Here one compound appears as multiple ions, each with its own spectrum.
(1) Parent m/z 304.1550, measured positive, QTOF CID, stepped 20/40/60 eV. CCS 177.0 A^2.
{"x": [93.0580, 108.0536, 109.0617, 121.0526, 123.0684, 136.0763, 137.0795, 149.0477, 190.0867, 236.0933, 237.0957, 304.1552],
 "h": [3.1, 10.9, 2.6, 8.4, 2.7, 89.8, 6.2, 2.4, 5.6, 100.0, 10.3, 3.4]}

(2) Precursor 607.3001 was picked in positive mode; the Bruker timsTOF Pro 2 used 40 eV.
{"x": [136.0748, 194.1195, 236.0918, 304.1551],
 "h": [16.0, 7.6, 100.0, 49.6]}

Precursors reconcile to 303.1477 from 304.1550 as [M+H]+, 303.1464 from 607.3001 as [2M+H]+.
formula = C17H21NO4
fragments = from the [2M+H]+ precursor, 304.1551 C17H22NO4+, 236.0918 C12H14NO4+, 194.1195 C11H16NO2+, 136.0748 C8H10NO+
smiles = COc1ccc(N2CC(C(=O)OC(C)C3CC3)CC2=O)cc1
name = 1-cyclopropylethyl 1-(4-methoxyphenyl)-5-oxopyrrolidine-3-carboxylate
